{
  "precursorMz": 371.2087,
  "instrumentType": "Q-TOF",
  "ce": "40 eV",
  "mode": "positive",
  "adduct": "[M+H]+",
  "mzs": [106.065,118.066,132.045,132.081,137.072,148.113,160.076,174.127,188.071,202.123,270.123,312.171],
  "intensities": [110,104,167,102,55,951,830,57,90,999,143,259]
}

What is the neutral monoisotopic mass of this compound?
370.2005
Precursor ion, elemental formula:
C20H27N4O3+
Key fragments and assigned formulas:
202.123 C13H16NO+; 160.076 C10H10NO+; 148.113 C10H14N+
Propose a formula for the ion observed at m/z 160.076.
C10H10NO+
Interpret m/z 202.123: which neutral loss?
C7H11N3O2
Formula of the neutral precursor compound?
C20H26N4O3
Unsaturation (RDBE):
10
What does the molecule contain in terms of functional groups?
amide, lactam, benzene ring
Identify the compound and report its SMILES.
N(C(C)=O)C(C)(C)c1noc(C2CC(=O)N(c3cccc(C(C)C)c3)C2)n1
